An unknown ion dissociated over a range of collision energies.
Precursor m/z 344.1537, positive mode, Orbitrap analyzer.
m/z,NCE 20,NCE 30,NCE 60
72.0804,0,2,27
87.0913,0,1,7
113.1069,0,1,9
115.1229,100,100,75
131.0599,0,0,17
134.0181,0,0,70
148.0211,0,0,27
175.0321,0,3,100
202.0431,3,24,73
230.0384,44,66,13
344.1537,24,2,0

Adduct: [M+H]+
Fragments: 230.0384 C11H8N3OS+; 202.0431 C10H8N3S+; 115.1229 C6H15N2+; 72.0804 C4H10N+
Formula: C17H21N5OS
Smiles: CCN1CCN(C(c2ccccc2)c2sc3ncnn3c2O)CC1
